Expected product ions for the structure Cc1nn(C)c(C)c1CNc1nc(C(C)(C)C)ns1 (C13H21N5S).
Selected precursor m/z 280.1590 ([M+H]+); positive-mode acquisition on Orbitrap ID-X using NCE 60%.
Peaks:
56.049 184
82.065 50
96.080 27
123.091 999
